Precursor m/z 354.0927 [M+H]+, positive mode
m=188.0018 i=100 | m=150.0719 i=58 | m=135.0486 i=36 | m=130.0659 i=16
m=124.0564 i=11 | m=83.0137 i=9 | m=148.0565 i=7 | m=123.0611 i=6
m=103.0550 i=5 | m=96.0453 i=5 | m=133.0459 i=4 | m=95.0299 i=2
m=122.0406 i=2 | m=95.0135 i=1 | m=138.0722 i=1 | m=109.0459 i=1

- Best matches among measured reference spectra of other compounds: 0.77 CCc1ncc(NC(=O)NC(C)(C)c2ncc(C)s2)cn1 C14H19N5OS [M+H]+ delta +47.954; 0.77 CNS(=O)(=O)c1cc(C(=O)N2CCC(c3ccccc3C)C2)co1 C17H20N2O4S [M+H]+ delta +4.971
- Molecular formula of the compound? C15H16FN3O4S
- Which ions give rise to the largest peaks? 188.0018 C6H6NO4S+, 150.0719 C9H9FN+, 124.0564 C7H7FN+
- Which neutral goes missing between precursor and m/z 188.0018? C9H11FN2
- Annotation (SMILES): CNS(=O)(=O)c1cc(C(=O)N2CC(Nc3ccc(F)cc3)C2)co1
- Which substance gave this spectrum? 4-{3-[(4-fluorophenyl)amino]azetidine-1-carbonyl}-N-methylfuran-2-sulfonamide
- MS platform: Bruker timsTOF Pro 2
- CE: 40 eV
- Collision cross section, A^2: 188.8
